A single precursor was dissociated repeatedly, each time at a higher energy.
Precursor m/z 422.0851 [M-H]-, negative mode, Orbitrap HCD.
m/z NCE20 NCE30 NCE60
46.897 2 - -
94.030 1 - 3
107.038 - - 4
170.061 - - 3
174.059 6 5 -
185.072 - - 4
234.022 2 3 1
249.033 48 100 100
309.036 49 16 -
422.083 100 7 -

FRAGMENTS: 249.033 C11H9N2O3S-
FORMULA: C18H21N3O5S2
CLASS: Organic oxygen compounds > Organooxygen compounds > Ethers
SMILES: CC1(C)SCCN(S(=O)(=O)c2ccc(Oc3ccncc3)cc2)C1C(=O)NO
NAME: Prinomastat
